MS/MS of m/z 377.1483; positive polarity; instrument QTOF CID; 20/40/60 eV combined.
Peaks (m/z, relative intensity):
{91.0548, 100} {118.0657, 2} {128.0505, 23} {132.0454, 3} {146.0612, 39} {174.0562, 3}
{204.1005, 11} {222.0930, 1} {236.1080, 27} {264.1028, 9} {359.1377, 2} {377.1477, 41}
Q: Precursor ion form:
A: [M+H]+
Q: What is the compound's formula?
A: C20H19F3N2O2
Q: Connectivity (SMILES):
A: O=C1Nc2ccccc2C1CC(=O)N(CCC(F)(F)F)Cc1ccccc1
